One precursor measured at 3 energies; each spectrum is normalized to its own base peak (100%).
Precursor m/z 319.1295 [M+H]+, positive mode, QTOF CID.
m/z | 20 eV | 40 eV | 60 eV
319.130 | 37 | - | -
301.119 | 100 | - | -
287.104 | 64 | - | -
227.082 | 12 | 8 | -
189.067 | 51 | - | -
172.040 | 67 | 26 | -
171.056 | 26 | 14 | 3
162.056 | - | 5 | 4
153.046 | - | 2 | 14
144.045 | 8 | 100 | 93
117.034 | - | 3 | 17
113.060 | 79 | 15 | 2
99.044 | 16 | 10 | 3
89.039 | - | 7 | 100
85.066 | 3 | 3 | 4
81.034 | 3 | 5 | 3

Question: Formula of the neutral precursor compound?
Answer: C16H18N2O5
Question: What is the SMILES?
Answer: COCC(C)(CC(=O)O)NC(=O)c1cc2ccccc2c(=O)[nH]1
